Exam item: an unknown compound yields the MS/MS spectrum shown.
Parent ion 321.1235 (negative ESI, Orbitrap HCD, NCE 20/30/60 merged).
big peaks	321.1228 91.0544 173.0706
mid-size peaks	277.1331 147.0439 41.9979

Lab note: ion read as [M-H]-, so M = 321.1235 + 1.0073 = 322.1308 Da.
The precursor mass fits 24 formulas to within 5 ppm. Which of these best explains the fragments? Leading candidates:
C13H19N6O2P +0.2 ppm, 100%
C14H19ClN6O -0.3 ppm, 83%
C15H22F3O2P -0.5 ppm, 92%
C9H16F2N8O3 -1.8 ppm, 100%
C19H18N2O3 -3.0 ppm, 100%
Result: C19H18N2O3 (-3.0 ppm, RDBE 12). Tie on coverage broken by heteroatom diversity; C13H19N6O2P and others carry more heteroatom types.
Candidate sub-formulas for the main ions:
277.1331 C18H17N2O-, loss of carbon dioxide (CO2)
173.0706 C10H9N2O-, loss of C9H8O2
147.0439 C9H7O2-, loss of C10H10N2O
91.0544 C7H7-, loss of C12H10N2O3
41.9979 CNO-, loss of C18H17NO2; cyanate
Product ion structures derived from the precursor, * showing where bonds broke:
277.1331 *C(Cc1ccccc1)NC(=O)c1ccc2c(ccn2C)c1
173.0706 *NC(=O)c1ccc2c(ccn2C)c1
147.0439 *C(Cc1ccccc1)C(=O)O
91.0544 *Cc1ccccc1
What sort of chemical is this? Organic acids and derivatives > Carboxylic acids and derivatives
The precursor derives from EiM08-36796 (C19H18N2O3), SMILES Cn1ccc2cc(C(=O)NC(Cc3ccccc3)C(=O)O)ccc21.
